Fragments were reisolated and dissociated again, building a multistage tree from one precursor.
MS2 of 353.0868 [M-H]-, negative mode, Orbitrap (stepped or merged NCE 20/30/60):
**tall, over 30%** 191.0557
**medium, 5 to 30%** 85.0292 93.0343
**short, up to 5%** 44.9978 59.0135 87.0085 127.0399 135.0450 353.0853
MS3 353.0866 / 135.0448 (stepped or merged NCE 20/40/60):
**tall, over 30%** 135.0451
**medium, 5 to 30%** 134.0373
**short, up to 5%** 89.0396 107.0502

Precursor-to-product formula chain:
C16H17O9-, minus C8H10O7 gives C8H7O2-
1. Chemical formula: C16H18O9
2. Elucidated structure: c1cc(O)c(O)cc1C=CC(=O)OC1CC(O)(C(=O)O)CC(O)C1O
3. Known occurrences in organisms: Malus pumila, Malus domestica, Hypericum perforatum, among others
